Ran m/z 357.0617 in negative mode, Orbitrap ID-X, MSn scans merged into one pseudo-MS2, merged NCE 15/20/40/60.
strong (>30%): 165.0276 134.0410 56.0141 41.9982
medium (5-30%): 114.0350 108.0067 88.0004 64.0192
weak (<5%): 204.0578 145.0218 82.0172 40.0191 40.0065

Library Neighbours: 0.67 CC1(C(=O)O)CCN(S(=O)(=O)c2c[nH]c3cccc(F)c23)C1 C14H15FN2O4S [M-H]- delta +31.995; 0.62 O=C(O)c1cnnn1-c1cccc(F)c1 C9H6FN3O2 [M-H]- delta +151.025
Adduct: [M-H]-
Candidate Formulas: C14H10F4N4O3 (+0.2 ppm), C10H9F3N10S (+1.5 ppm), C11H14N6O6S (-1.6 ppm); 72 CHNOPSFCl formulas within 5 ppm
Formula: C14H10F4N4O3
Precursor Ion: C14H9F4N4O3-
Diagnostic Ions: 41.9982 = cyanate
Smiles: n1c(CC(F)(F)F)noc1Cn1c(Cc2ccc(F)cc2)noc1=O
